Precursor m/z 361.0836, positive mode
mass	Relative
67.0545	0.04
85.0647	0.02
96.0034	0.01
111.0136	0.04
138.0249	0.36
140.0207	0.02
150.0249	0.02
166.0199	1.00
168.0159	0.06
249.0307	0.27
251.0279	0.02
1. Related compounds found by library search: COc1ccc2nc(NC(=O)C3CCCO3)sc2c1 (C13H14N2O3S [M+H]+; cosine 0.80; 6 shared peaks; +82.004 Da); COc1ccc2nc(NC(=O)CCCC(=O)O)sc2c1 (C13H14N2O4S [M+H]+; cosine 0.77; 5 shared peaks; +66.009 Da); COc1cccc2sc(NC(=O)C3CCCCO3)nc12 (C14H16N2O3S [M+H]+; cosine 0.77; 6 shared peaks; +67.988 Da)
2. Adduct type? [M+H]+
3. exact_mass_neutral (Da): 360.0755
4. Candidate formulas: C11H17N6O4PS (-1.8 ppm), C15H15F3N2O3S (+2.2 ppm), C12H14ClFN6O4 (+3.9 ppm), C17H13F5O3 (-6.0 ppm), C11H19Cl2F5N2O (-8.7 ppm); 142 CHNOPSFCl formulas within 10 ppm
5. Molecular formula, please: C15H15F3N2O3S
6. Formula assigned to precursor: C15H16F3N2O3S+
7. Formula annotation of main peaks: 249.0307 C9H8F3N2OS+, 166.0199 C7H6N2OS+, 138.0249 C6H6N2S+, 67.0545 C5H7+
8. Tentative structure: O=C(Nc1nc2ccc(OCC(F)(F)F)cc2s1)C1CCOCC1
9. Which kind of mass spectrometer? Bruker timsTOF Pro 2
10. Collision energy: 60 eV
11. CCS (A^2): 182.4
